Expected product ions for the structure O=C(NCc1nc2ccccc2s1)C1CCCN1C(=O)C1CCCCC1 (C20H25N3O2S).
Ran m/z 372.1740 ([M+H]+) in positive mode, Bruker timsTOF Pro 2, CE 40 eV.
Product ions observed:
70.0656 [100] | 83.0858 [82] | 111.0804 [21] | 148.0218 [18] | 165.0487 [38] | 180.1387 [23] | 206.1424 [7] | 262.1007 [9]
